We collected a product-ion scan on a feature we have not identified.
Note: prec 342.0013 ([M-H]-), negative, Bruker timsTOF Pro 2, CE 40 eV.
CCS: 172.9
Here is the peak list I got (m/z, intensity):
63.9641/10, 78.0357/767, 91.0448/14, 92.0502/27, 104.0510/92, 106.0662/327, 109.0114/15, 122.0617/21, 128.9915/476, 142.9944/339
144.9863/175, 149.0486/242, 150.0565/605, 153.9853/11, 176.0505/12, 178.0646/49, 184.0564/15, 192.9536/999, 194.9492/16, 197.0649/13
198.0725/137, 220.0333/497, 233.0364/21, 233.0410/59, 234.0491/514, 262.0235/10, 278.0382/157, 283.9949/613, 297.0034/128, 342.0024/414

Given [M-H]-, one obtains M = 342.0013 + 1.0073 = 343.0086 Da.
109 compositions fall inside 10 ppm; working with C14H11ClFNO4S (+1.3 ppm; RDBE 9).
Main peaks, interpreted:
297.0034 C13H9ClFNO2S-, loss of CHO2
283.9949 C12H8ClFNO2S-, loss of C2H2O2
192.9536 C6H3ClFO2S-, loss of C8H7NO2
150.0565 C8H8NO2-, loss of C6H2ClFO2S
149.0486 C8H7NO2-, loss of C6H3ClFO2S
128.9915 C6H3ClF-, loss of C8H7NO4S
106.0662 C7H8N-, loss of C7H2ClFO4S
104.0510 C7H6N-, loss of C7H4ClFO4S
Parts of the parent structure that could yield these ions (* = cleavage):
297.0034 *Cc1ccc(NS(=O)(=O)c2cc(F)cc(Cl)c2)cc1
283.9949 *c1ccc(NS(=O)(=O)c2cc(F)cc(Cl)c2)cc1
192.9536 *S(=O)(=O)c1cc(F)cc(Cl)c1
150.0565 *Nc1ccc(CC(=O)O)cc1
So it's O=C(O)Cc1ccc(NS(=O)(=O)c2cc(F)cc(Cl)c2)cc1, which fits C14H11ClFNO4S.
